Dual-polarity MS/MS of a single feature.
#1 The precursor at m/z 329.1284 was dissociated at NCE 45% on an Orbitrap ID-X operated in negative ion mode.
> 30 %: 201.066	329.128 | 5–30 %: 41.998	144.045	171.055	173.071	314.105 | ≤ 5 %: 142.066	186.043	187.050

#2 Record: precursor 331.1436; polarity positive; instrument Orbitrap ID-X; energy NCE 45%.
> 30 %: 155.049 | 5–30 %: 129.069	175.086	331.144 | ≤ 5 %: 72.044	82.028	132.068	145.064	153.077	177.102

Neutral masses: 330.1357 from 329.1284 as [M-H]-, 330.1363 from 331.1436 as [M+H]+.
What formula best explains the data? C21H18N2O2
Assigned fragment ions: from the [M-H]- precursor, 314.105 C20H14N2O2-, 201.066 C11H9N2O2-, 173.071 C10H9N2O-, 144.045 C9H6NO-, 41.998 CNO-
Compound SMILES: CN1C(=O)CCc2cc(NC(=O)c3cccc4ccccc34)ccc21
